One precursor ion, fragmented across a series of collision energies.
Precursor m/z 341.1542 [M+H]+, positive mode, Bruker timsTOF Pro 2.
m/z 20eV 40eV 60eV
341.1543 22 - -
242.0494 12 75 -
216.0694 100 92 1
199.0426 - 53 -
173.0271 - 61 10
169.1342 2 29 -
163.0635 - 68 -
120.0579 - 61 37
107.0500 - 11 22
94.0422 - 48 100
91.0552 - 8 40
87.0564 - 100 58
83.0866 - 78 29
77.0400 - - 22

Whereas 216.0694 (C9H14NO3S+) is the most intense fragment under gentle conditions, 94.0422 (C6H6O+) prevails under harsh ones.
Q: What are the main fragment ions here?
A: 242.0494 C10H12NO4S+; 216.0694 C9H14NO3S+; 199.0426 C9H11O3S+; 173.0271 C7H9O3S+; 169.1342 C9H17N2O+; 163.0635 C9H9NO2+; 120.0579 C8H8O+; 107.0500 C7H7O+
Q: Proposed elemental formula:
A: C16H24N2O4S
Q: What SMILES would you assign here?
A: CS(=O)(=O)c1ccc(OCCNC(=O)NC2CCCCC2)cc1
